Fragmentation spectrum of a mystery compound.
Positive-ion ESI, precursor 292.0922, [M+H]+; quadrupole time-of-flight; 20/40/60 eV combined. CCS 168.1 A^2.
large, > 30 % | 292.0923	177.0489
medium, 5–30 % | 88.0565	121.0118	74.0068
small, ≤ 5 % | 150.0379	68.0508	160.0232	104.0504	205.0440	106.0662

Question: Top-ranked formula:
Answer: C14H14FN3OS
Question: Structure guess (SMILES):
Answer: O=C(Nc1cnc(-c2ccccc2)s1)C1CC(F)CN1
